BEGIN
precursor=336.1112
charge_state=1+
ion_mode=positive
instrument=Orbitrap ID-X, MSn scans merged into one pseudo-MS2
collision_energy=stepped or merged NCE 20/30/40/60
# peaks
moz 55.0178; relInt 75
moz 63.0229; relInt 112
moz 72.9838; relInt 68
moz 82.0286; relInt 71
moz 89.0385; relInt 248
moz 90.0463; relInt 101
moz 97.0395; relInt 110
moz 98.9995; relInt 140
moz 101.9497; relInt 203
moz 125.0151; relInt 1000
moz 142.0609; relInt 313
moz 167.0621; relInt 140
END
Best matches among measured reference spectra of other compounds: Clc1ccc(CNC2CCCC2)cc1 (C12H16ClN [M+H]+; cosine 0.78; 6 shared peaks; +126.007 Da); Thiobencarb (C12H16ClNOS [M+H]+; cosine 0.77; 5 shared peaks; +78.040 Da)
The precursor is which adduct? [M+H]+
Elemental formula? C16H18ClN3O3
Can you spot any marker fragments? 125.0151 = chlorobenzyl
Compound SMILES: c1(Cl)ccc(C(CCC)C(=O)NCc2cc(=O)[nH]c(=O)[nH]2)cc1
